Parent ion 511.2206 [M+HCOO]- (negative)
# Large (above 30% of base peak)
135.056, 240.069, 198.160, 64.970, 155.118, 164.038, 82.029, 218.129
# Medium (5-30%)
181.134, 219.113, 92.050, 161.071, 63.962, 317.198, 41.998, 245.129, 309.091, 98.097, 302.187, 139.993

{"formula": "C22H34N4O5S", "fragments": "240.069 C11H14NO3S-; 218.129 C12H16N3O-; 198.160 C10H20N3O-; 164.038 C5H10NO3S-; 155.118 C8H15N2O-; 135.056 C7H7N2O-; 82.029 C4H4NO-; 64.970 HO2S-", "smiles": "CCC(C)NC(=O)CN1CCN(C(=O)c2ccc(S(=O)(=O)NCC3CCCO3)cc2)CC1", "instrument": "Orbitrap ID-X", "collision_energy": "NCE 60"}
